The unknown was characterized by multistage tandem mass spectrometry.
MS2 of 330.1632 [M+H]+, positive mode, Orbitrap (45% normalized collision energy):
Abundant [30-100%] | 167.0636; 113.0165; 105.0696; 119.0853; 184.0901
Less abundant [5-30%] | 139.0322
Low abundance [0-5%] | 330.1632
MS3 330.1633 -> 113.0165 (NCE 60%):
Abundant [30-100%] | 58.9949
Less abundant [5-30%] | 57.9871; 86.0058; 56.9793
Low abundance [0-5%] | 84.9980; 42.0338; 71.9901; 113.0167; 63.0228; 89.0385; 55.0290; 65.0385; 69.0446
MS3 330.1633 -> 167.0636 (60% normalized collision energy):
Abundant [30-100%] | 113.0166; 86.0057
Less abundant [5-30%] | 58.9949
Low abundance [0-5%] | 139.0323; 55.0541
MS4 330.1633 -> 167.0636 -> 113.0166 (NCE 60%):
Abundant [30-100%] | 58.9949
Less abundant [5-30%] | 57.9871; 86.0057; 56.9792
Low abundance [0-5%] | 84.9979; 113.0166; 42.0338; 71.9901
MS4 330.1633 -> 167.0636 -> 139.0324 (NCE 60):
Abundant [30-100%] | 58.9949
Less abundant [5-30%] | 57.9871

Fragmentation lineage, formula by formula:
C18H24N3OS+ -(C14H19NO)-> C4H5N2S+
C18H24N3OS+ -(C10H13NO)-> C8H11N2S+ -(C4H6)-> C4H5N2S+
C18H24N3OS+ -(C10H13NO)-> C8H11N2S+ -(C2H4)-> C6H7N2S+
Identify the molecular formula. C18H23N3OS. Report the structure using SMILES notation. c1(CCC(=O)NC2CCN(c3nccs3)CC2)ccccc1C.
